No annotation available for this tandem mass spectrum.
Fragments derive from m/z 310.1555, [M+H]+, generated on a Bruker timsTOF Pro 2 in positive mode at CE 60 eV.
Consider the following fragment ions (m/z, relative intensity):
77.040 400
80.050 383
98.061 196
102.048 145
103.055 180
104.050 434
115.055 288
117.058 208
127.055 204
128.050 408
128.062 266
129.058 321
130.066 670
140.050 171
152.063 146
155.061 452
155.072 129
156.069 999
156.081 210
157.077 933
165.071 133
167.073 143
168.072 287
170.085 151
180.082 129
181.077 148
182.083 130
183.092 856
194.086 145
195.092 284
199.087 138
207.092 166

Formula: C18H19N3O2
Smiles: O=C(c1cnnc(-c2ccccc2)c1)N1CCCOCC12CC2
